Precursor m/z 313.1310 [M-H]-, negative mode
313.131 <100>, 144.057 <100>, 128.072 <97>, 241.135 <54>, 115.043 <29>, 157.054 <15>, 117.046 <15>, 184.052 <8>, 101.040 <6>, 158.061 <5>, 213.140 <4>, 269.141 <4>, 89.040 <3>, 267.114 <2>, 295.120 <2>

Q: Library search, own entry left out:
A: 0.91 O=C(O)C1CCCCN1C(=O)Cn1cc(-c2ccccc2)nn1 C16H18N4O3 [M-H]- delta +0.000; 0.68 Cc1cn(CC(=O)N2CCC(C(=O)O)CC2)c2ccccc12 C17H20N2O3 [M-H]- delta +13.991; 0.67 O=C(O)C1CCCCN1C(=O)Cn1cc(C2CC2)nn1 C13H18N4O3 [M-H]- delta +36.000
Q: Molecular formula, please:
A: C16H18N4O3
Q: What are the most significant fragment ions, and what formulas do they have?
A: 269.141 C15H17N4O-, 184.052 C10H6N3O-, 144.057 C8H6N3-, 128.072 C6H10NO2-
Q: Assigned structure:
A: CC1(C(=O)O)CCCN1C(=O)Cn1cc(-c2ccccc2)nn1
Q: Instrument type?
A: Bruker timsTOF Pro 2
Q: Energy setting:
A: 20/40/60 eV combined
Q: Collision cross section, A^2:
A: 178.5
